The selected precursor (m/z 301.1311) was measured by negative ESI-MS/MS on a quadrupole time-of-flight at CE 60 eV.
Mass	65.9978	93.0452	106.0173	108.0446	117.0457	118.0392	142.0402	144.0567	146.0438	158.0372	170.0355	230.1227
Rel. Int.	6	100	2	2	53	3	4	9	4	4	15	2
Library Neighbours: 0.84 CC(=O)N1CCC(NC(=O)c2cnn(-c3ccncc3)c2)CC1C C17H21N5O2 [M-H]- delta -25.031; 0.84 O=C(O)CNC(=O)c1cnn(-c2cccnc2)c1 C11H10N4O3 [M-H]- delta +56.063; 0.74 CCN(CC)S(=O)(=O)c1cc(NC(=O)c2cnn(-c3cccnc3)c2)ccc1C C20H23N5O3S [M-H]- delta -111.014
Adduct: [M-H]-
Candidate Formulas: C15H18N4O3 (+1.6 ppm), C10H19ClN8O (+4.4 ppm), C14H22O7 (+6.0 ppm), C11H24ClFN2O4 (-8.2 ppm); 33 CHNOPSFCl formulas within 10 ppm
Formula: C15H18N4O3
Fragments: 170.0355 C9H4N3O-, 144.0567 C8H6N3-, 142.0402 C8H4N3-
Groups: carboxylic acid; amide; pyridine; pyrazole
Smiles: c1(C(=O)NC(C(=O)O)C(C)CC)cnn(-c2cccnc2)c1
